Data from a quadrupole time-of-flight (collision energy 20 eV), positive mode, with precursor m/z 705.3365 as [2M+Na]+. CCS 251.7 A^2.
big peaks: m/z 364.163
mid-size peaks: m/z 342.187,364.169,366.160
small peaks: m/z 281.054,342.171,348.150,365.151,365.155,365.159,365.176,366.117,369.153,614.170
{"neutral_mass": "341.1739", "formula": "C19H23N3O3"}
